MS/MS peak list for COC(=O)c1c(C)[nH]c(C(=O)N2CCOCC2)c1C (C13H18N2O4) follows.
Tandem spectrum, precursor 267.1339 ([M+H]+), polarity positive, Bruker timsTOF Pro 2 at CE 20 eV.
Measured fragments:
MINOR (below 5%): [70.029 [C3H4NO+]]
INTERMEDIATE (5-30%): [267.134 [C13H19N2O4+] / 114.055 [C5H8NO2+] / 88.075 [C4H10NO+]]
DOMINANT (above 30% of base peak): [180.066 [C9H10NO3+]]
Ion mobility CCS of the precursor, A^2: 162.0
